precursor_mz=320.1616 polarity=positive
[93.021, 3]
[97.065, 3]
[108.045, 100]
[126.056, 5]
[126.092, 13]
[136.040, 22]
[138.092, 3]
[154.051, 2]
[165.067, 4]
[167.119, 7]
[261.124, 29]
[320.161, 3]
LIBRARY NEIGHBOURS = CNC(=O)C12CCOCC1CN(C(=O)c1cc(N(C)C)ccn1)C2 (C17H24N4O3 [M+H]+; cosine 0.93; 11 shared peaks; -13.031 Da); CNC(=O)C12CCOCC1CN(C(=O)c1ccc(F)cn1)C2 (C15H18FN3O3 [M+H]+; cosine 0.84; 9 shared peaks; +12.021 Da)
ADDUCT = [M+H]+
NEUTRAL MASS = 319.1532
FORMULA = C16H21N3O4
SMILES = CNC(=O)C12CCOCC1CN(C(=O)c1cc(OC)ccn1)C2
INSTRUMENT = Bruker timsTOF Pro 2
COLLISION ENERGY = 40 eV
CCS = 173.8
